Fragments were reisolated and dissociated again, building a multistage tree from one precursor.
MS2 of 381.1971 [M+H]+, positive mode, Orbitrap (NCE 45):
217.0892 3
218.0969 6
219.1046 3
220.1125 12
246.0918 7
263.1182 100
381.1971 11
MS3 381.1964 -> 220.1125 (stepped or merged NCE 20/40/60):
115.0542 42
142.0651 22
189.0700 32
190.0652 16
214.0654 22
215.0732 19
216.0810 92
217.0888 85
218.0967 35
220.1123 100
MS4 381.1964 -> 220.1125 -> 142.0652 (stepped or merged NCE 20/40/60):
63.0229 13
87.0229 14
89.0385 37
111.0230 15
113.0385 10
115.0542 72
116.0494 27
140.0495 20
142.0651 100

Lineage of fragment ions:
C26H25N2O+ -(C10H11NO)-> C16H14N+ -(C6H6)-> C10H8N+
formula: C26H24N2O
class: Phenylquinolines
smiles: CCC(NC(=O)c1c(C)c(-c2ccccc2)nc2ccccc12)c1ccccc1
